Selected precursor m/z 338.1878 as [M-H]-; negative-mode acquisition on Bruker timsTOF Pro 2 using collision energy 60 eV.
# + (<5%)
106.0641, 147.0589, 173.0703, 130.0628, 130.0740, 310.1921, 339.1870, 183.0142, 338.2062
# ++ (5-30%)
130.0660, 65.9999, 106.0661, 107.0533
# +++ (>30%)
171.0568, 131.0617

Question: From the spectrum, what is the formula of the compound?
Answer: C20H25N3O2
Question: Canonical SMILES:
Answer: c1cc(C)ccc1-n1[nH]c(C(=O)N2C(C)CC3CCCCC32)cc1=O
